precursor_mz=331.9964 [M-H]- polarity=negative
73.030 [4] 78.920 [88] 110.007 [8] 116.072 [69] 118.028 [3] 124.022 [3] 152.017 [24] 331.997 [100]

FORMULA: C12H16BrNO3S
PRECURSOR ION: C12H15BrNO3S-
SMILES: CC(NC(=O)CCc1cc(Br)cs1)C(C)C(=O)O
INSTRUMENT: Bruker timsTOF Pro 2
COLLISION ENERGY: stepped 20/40/60 eV
CCS: 173.7
